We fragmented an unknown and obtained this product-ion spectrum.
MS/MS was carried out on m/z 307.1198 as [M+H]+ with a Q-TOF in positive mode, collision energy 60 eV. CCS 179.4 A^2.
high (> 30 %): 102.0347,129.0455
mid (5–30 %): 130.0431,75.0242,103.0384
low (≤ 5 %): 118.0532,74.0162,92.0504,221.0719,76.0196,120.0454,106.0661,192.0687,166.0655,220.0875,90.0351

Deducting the [M+H]+ adduct from the precursor gives 307.1198 - 1.0073 = 306.1125 Da.
Q: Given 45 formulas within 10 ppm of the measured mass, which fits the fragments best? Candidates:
C14H15FN4O3 -1.0 ppm, 98%
C17H14N4O2 +2.8 ppm, 100%
C10H11FN10O +7.8 ppm, 100%
Candidate C17H14N4O2 preferred (+2.8 ppm, RDBE 13); candidates such as C10H11FN10O achieve the same coverage only with more heteroatom kinds.
With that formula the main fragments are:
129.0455 C8H5N2+, loss of C9H10N2O2
118.0532 C7H6N2+, loss of C10H9N2O2
102.0347 C7H4N+, loss of C10H11N3O2
75.0242 C6H3+, loss of C11H12N4O2
74.0162 C6H2+, loss of C11H13N4O2
Fragment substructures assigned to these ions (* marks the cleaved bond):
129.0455 *c1cnc2ccccc2n1
75.0242 *c1cccc(*)c1
74.0162 *c1cccc(*)c1
The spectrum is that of N-[3-(methylcarbamoyl)phenyl]quinoxaline-2-carboxamide, C17H14N4O2, SMILES O=C(NC)c1cccc(NC(=O)c2cnc3ccccc3n2)c1.
